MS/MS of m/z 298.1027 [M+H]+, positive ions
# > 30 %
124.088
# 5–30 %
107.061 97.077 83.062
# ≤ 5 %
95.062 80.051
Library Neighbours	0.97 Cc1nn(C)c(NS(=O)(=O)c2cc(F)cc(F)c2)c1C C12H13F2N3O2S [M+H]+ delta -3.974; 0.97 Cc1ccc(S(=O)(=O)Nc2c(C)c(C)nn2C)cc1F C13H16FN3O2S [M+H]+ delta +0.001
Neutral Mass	297.0947
Candidate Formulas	C13H13F6N (+0.7 ppm), C10H17F2N3O3S (-1.5 ppm), C13H16FN3O2S (+2.3 ppm), C9H16FN3O7 (-6.1 ppm), C10H20NO7P (-7.8 ppm); 34 CHNOPSFCl formulas within 10 ppm
Formula	C13H16FN3O2S
Fragments	97.077 C5H9N2+
Smiles	Cc1cc(F)ccc1S(=O)(=O)Nc1c(C)c(C)nn1C
Instrument	Bruker timsTOF Pro 2
Collision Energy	60 eV
Ccs	162.9
